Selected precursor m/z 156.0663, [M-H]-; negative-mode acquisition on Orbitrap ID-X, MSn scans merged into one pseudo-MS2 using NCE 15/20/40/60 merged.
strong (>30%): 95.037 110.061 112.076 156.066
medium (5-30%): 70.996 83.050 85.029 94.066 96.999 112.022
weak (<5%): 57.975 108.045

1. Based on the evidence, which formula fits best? C7H11NO3
2. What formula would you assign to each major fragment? 112.076 C6H10NO-; 110.061 C6H8NO-; 95.037 C5H5NO-
3. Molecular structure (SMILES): CN(C)C(=O)C1(C(=O)O)CC1
4. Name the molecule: 1-(dimethylcarbamoyl)cyclopropane-1-carboxylic acid
